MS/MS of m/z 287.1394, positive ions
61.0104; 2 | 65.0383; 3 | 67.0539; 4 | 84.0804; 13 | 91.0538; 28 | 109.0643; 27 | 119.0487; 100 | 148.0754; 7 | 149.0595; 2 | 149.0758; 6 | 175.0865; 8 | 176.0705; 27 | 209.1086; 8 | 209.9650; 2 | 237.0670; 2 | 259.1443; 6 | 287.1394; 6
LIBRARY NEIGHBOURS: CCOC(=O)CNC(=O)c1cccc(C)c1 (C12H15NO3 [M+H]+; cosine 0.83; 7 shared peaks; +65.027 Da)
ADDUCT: [M+H-H2O]+
NEUTRAL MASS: 304.1423
CANDIDATE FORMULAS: C8H22ClFN6O3 (+0.3 ppm), C16H20N2O4 (+1.3 ppm), C19H19F3 (-3.9 ppm), C10H21N6O3P (+4.6 ppm); 16 CHNOPSFCl formulas within 5 ppm
FORMULA: C16H20N2O4
FRAGMENTS: 176.0705 C10H10NO2+; 119.0487 C8H7O+; 91.0538 C7H7+
SMILES: Cc1cccc(C(=O)NCC(=O)NCC2(C(=O)O)CCC2)c1
INSTRUMENT: Orbitrap ID-X
COLLISION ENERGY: merged NCE 20/30/60
